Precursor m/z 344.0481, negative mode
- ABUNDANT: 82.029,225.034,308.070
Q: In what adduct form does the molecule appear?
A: [M+Cl]-
Q: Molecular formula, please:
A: C13H15N3O4S
Q: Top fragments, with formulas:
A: 308.070 C13H14N3O4S-, 225.034 C9H9N2O3S-, 82.029 C4H4NO-
Q: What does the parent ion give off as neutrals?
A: ClH (hydrogen chloride) to 308.070
Q: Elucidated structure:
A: Cc1cc(C(=O)NCCc2ccc(S(N)(=O)=O)cc2)no1
Q: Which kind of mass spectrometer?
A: Orbitrap ID-X
Q: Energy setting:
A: merged NCE 15/20/60
